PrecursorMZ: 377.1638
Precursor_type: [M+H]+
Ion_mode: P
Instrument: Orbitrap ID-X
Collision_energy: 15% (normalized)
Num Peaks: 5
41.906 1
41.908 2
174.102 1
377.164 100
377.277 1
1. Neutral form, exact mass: 376.1569
2. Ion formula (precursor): C18H25N4O3S+
3. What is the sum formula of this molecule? C18H24N4O3S
4. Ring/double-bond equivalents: 9
5. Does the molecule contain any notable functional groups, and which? sulfonamide; pyridine; piperidine
6. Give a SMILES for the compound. n1oc(CC2CCN(S(C)(=O)=O)CC2)nc1-c1nccc2c1CCCC2
